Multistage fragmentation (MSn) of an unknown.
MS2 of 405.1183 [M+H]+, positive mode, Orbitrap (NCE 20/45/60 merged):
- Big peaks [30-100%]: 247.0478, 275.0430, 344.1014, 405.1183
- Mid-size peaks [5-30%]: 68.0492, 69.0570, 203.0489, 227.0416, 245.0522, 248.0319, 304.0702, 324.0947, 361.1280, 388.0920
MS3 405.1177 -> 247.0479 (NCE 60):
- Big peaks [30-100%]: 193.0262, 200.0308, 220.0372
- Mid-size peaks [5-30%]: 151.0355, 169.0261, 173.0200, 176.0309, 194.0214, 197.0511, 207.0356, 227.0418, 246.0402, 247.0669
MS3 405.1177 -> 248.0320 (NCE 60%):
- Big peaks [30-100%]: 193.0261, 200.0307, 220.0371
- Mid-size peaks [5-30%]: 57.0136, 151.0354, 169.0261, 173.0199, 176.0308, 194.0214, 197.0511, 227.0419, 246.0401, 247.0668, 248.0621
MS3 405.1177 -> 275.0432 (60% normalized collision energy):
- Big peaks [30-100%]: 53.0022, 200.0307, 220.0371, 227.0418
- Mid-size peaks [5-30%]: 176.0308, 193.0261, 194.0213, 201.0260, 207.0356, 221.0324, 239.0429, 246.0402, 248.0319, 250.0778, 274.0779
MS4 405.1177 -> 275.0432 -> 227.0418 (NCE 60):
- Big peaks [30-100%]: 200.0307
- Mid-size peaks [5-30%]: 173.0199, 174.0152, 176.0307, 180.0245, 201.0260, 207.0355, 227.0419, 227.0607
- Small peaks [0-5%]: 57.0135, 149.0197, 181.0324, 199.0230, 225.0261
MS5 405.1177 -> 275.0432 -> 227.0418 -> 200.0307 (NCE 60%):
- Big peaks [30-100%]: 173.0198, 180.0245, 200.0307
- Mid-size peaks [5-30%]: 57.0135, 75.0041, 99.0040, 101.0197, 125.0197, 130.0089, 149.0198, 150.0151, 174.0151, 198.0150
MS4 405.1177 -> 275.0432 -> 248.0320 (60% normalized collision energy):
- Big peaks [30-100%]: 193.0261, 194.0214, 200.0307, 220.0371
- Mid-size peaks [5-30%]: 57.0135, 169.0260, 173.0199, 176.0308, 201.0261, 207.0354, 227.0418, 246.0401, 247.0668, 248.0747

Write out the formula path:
C19H16F3N4O3+ -(C6H10N2O3)-> C13H6F3N2+
C19H16F3N4O3+ -(C5H10N2O2)-> C14H6F3N2O+ -(CHN)-> C13H5F3NO+
FORMULA	C19H15F3N4O3
SMILES	NC1CCN(c2nc3c(cc2F)c(=O)c(C(=O)O)cn3-c2ccc(F)cc2F)C1
NAME	Tosufloxacin
